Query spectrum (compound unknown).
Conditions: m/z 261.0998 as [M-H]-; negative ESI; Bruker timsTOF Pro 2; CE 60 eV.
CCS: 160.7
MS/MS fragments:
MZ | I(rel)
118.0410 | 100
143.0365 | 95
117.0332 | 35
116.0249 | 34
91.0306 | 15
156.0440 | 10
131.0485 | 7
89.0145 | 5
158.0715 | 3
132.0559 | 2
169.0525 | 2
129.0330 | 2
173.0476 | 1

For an [M-H]- ion, the uncharged species has mass 261.0998 + 1.0073 = 262.1071 Da.
Mass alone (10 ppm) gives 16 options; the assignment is C12H14N4O3, error +1.9 ppm, RDBE 8.
Candidate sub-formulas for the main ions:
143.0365 C7H3N4-, loss of C5H10O3
118.0410 C6H4N3-, loss of C6H9NO3
116.0249 C6H2N3-, loss of C6H11NO3
Our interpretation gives methyl 2-({3H-imidazo[4,5-b]pyridin-7-yl}formamido)butanoate (C12H14N4O3): n1ccc(C(=O)NC(CC)C(=O)OC)c2nc[nH]c12
Alternative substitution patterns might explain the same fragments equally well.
